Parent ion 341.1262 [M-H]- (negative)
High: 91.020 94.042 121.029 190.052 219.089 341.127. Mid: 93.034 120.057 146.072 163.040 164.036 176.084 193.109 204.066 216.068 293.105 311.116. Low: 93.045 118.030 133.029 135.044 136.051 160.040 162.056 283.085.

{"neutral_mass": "342.1328", "formula": "C17H18N4O4", "fragments": "219.089 C10H11N4O2-, 190.052 C10H8NO3-, 121.029 C7H5O2-, 94.042 C4H4N3-, 91.020 C6H3O-", "smiles": "c12ccc(C(=O)NC3CCOCC3Nc3ccncn3)cc1OCO2", "instrument": "Bruker timsTOF Pro 2", "collision_energy": "40 eV", "ccs": "184.1"}
